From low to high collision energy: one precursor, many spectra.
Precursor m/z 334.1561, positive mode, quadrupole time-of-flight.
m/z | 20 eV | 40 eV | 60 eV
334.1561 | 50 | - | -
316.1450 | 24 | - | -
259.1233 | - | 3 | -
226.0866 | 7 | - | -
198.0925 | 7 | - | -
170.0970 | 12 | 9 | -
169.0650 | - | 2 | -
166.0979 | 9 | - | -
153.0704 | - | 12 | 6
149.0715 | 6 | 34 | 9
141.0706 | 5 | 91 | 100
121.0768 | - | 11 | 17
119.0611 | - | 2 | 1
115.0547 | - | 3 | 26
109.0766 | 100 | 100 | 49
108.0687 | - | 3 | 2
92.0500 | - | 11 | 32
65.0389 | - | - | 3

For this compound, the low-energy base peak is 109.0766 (C6H9N2+) and the high-energy base peak is 141.0706 (C11H9+).
{"adduct": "[M+H]+", "fragments": "316.1450 C20H18N3O+, 170.0970 C12H12N+, 153.0704 C12H9+, 149.0715 C8H9N2O+, 141.0706 C11H9+, 121.0768 C7H9N2+, 109.0766 C6H9N2+, 92.0500 C6H6N+", "formula": "C20H19N3O2", "smiles": "c1ccc2c(CC(=O)NCC(=O)Nc3cc(C)ccn3)cccc2c1"}
